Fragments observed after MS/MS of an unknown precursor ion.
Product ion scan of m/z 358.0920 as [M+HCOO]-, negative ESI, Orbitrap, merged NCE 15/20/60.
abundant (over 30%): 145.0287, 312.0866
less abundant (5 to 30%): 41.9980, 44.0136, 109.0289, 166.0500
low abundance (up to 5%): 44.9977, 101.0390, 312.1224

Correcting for [M+HCOO]-, the parent compound comes out at 358.0920 - 44.9982 = 313.0938 Da.
For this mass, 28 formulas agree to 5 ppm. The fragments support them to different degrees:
C17H15NO5 -3.9 ppm, 99%
C13H11F4N5 -4.0 ppm, 96%
C8H17FN5O5P -4.3 ppm, 74%
C9H17ClFN5O4 -4.8 ppm, 71%
Looks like C17H15NO5 is the answer: fragments fit, -3.9 ppm, RDBE 11.
Fragment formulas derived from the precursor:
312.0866 C17H14NO5-, loss of formic acid from the adduct (CH2O2)
166.0500 C8H8NO3-, loss of C10H8O4
145.0287 C9H5O2-, loss of C9H11NO5
109.0289 C6H5O2-, loss of C12H11NO5
44.0136 CH2NO-, loss of C17H14O6
41.9980 CNO-, loss of C17H16O6; cyanate
Likely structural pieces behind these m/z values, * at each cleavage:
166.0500 *C(=O)NCCC(O)c1ccco1
145.0287 *c1cc(=O)c2ccccc2o1
109.0289 *CC(O)c1ccco1
Record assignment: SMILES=O=C(NCCC(O)c1ccco1)c1cc(=O)c2ccccc2o1; formula=C17H15NO5
